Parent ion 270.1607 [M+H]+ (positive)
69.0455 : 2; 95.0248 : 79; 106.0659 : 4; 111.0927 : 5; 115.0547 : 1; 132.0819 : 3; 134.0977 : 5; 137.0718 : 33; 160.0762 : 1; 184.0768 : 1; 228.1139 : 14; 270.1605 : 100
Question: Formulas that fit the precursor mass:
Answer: C16H19N3O (+2.3 ppm), C10H21F2N3O3 (-6.2 ppm), C11H19F4N3 (+7.1 ppm); 11 CHNOPSFCl formulas within 10 ppm
Question: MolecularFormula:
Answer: C16H19N3O
Question: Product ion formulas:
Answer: 228.1139 C13H14N3O+; 137.0718 C7H9N2O+; 134.0977 C9H12N+; 111.0927 C6H11N2+; 95.0248 C4H3N2O+
Question: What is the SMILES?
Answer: CC(C)n1cc(C(=O)Nc2ccc3c(c2)CCC3)cn1
Question: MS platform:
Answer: Bruker timsTOF Pro 2
Question: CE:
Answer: 20/40/60 eV combined
Question: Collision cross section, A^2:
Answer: 170.3
